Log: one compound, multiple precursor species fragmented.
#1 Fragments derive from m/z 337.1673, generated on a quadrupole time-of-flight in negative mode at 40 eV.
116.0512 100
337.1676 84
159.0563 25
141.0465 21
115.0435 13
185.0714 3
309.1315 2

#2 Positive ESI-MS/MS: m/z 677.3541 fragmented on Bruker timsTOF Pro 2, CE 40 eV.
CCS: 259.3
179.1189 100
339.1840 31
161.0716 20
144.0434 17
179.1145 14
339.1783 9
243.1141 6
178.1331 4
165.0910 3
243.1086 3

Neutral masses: 338.1746 from 337.1673 as [M-H]-; 338.1734 from 677.3541 as [2M+H]+.
Formula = C19H22N4O2
Fragments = from the [M-H]- precursor, 185.0714 C11H9N2O-, 159.0563 C9H7N2O-, 141.0465 C9H5N2-, 116.0512 C8H6N-, 115.0435 C8H5N-
Smiles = CCn1cc(C2OCCCC2NC(=O)c2cccc3[nH]ccc23)cn1
